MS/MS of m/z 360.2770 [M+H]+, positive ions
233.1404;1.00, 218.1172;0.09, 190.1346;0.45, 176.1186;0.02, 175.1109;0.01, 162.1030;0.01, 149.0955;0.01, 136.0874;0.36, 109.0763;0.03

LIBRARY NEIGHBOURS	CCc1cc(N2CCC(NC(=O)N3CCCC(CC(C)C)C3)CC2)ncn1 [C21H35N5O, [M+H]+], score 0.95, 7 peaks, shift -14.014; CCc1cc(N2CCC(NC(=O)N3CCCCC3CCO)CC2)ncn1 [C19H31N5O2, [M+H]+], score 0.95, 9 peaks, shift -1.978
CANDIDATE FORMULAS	C17H34FN5O2 (+0.2 ppm), C18H38N3O2P (-1.2 ppm), C20H33N5O (+3.4 ppm), C15H33F4N5 (+7.0 ppm), C19H37NO5 (+7.1 ppm); 9 CHNOPSFCl formulas within 10 ppm
FORMULA	C20H33N5O
FRAGMENTS	233.1404 C12H17N4O+; 190.1346 C11H16N3+; 136.0874 C7H10N3+
NAME	N-[1-(6-ethylpyrimidin-4-yl)piperidin-4-yl]-2-(propan-2-yl)piperidine-1-carboxamide
SMILES	CCc1cc(N2CCC(NC(=O)N3CCCCC3C(C)C)CC2)ncn1
INSTRUMENT	Bruker timsTOF Pro 2
COLLISION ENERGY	60 eV
CCS	198.0
